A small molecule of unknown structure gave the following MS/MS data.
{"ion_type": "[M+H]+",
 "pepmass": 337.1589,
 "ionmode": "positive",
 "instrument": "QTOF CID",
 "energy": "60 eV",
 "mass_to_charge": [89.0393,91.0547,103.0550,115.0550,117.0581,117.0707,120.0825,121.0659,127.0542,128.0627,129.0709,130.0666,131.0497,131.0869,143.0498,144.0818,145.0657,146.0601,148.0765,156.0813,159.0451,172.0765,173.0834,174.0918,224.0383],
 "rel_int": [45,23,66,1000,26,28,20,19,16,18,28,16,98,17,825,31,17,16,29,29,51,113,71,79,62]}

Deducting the [M+H]+ adduct from the precursor gives 337.1589 - 1.0073 = 336.1516 Da.
50 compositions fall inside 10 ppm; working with C17H24N2O3S (+2.6 ppm; RDBE 7).
Main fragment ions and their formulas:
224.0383 C10H10NO3S+, loss of C7H15N
174.0918 C11H12NO+, loss of C6H13NO2S
173.0834 C11H11NO+, loss of C6H14NO2S
172.0765 C11H10NO+, loss of C6H15NO2S
144.0818 C10H10N+, loss of C7H15NO3S
143.0498 C10H7O+, loss of C7H18N2O2S
115.0550 C9H7+, loss of C8H18N2O3S
Fragment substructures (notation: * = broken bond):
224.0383 *C(=O)c1cc2c(c(S(N)(=O)=O)c1)CCC2
143.0498 *C(=O)c1cc(*)c2c(c1)CCC2
115.0550 *c1cc(*)c2c(c1)CCC2
Taken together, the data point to CC1(C)CN(C(=O)c2cc3c(c(S(N)(=O)=O)c2)CCC3)C1(C)C (C17H24N2O3S).
